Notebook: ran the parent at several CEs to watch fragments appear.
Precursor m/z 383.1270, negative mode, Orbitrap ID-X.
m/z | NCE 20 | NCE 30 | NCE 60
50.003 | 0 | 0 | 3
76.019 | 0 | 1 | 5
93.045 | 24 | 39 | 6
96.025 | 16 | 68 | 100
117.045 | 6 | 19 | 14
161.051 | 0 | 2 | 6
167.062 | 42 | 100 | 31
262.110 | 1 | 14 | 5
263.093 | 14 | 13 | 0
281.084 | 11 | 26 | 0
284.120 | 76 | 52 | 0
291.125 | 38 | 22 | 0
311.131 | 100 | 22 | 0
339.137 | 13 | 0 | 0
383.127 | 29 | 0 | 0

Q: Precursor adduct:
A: [M-H]-
Q: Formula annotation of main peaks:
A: 339.137 C17H16FN6O-; 117.045 C7H5N2-; 96.025 C5H3FN-
Q: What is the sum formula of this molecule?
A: C18H17FN6O3
Q: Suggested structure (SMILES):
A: CCN(CCc1cn(-c2cncc(C(=O)O)c2)nn1)C(=O)c1cncc(F)c1
